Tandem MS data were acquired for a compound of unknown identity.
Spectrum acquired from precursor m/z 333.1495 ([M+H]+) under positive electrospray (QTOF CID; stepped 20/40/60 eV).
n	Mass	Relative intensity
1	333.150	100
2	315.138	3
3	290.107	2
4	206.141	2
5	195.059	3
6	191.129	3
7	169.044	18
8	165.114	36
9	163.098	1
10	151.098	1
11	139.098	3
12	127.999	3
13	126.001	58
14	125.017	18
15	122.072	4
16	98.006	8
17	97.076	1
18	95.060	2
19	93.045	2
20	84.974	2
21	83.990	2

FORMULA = C15H20N6OS
SMILES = Cc1nc(C(=O)N2CCN(c3ccnc(N(C)C)n3)CC2)cs1
NAME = N,N-dimethyl-4-[4-(2-methyl-1,3-thiazole-4-carbonyl)piperazin-1-yl]pyrimidin-2-amine
